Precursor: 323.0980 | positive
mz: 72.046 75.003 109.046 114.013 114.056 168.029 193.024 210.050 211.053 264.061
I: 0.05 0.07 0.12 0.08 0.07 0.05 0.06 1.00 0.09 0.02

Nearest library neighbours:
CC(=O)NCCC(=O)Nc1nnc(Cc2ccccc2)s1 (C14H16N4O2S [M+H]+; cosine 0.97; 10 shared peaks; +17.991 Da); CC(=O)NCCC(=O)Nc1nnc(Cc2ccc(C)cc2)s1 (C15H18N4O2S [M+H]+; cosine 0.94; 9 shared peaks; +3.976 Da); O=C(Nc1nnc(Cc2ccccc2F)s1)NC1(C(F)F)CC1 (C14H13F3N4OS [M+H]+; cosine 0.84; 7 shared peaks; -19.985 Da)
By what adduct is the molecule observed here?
[M+H]+
Possible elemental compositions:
C9H19FO11 (-1.3 ppm), C14H15FN4O2S (+2.3 ppm), C15H16FN2O3P (+7.7 ppm), C8H16Cl2N10 (-9.1 ppm); 73 CHNOPSFCl formulas within 10 ppm
Assigned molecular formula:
C14H15FN4O2S
Major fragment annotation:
210.050 C9H9FN3S+, 193.024 C9H6FN2S+, 114.056 C5H8NO2+, 109.046 C7H6F+, 72.046 C3H6NO+
Predicted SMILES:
CC(=O)NCCC(=O)Nc1nnc(Cc2ccccc2F)s1
MS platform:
Bruker timsTOF Pro 2
CE:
40 eV
Collision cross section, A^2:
173.3
